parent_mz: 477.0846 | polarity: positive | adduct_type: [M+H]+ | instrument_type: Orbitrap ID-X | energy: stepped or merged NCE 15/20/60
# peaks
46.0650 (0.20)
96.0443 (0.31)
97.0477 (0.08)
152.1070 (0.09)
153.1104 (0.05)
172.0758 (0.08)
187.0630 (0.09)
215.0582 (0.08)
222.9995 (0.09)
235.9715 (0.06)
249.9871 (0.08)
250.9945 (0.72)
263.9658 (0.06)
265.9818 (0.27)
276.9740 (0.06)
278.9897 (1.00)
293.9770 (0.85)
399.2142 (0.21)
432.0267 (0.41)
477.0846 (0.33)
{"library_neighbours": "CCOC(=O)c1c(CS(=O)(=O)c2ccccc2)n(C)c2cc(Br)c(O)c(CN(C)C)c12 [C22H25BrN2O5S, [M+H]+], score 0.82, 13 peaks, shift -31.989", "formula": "C22H25BrN2O3S", "fragments": "432.0267 C20H19BrNO3S+, 293.9770 C12H9BrNO3+, 265.9818 C11H9BrNO2+, 249.9871 C11H9BrNO+, 46.0650 C2H8N+", "class": "Indolecarboxylic acids and derivatives", "groups": "ester; phenol; tertiary amine; thioether; benzene ring; indole; aryl bromide", "smiles": "CCOC(=O)c1c(CSc2ccccc2)n(C)c2cc(Br)c(O)c(CN(C)C)c12", "name": "Arbidol"}
